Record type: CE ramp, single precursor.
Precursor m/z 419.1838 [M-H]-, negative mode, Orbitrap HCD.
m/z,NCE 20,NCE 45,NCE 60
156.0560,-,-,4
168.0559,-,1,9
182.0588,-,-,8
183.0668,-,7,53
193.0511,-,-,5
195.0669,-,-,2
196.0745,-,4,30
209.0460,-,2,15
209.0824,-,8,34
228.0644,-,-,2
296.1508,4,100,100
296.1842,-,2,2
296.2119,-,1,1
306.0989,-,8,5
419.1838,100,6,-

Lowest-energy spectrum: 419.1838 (C22H23N6O3-) on top. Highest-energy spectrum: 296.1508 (C16H18N5O-) on top.
{"formula": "C22H24N6O3", "smiles": "Nc1c(C(=O)NCc2ccco2)c2nc3ccccc3nc2n1CCN1CCOCC1"}
